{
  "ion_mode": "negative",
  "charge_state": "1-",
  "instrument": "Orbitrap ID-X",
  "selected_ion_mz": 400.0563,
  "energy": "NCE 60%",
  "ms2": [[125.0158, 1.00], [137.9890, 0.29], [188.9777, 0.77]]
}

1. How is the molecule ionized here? [M-H]-
2. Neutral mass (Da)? 401.0635
3. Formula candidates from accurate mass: C16H11F4N3O5 (+0.2 ppm), C16H20ClN3O3S2 (+0.3 ppm), C12H19NO12S (+1.9 ppm), C12H18F6NO3PS (-3.4 ppm), C19H11ClF3N5 (-4.8 ppm); 110 CHNOPSFCl formulas within 5 ppm
4. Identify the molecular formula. C16H20ClN3O3S2
5. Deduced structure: CCN(CC)C(=O)Cc1csc(NS(=O)(=O)c2cccc(Cl)c2C)n1
